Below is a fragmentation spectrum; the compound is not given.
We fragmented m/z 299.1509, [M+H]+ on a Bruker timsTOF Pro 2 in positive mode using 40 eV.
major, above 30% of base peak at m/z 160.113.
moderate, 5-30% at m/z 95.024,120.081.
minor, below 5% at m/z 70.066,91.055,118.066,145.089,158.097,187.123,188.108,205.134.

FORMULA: C16H18N4O2
SMILES: Cc1ccc(N2CCCC(NC(=O)c3cc[nH]n3)C2=O)cc1
